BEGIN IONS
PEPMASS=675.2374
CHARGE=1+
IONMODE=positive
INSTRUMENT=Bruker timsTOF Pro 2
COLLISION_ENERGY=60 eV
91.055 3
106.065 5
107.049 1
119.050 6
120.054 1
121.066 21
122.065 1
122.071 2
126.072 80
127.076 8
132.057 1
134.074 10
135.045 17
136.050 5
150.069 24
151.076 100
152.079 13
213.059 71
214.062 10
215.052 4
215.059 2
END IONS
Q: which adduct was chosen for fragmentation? [2M+H]+
Neutral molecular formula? C17H20FNO3S
Present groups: sulfone; methoxy; aniline nitrogen; benzene ring; aryl fluoride
Can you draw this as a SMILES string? c1(NC(C)c2ccc(S(C)(=O)=O)c(OC)c2)ccc(C)cc1F
